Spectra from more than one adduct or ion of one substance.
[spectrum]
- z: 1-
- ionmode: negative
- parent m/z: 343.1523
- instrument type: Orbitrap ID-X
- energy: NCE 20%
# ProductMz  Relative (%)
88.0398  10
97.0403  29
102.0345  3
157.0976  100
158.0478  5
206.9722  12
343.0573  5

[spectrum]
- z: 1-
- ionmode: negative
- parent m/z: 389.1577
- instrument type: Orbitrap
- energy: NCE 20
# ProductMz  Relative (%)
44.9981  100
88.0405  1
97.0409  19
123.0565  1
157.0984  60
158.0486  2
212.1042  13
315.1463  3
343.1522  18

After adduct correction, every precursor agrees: 344.1596 from 343.1523 as [M-H]-, 344.1595 from 389.1577 as [M+HCOO]-.
Determine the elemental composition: C16H20N6O3
Fragment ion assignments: from the [M-H]- precursor, 157.0976 C7H13N2O2-; 88.0398 C3H6NO2-
Annotation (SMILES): COCC(=O)N1CCN(C(=O)Cn2nnnc2-c2ccccc2)CC1
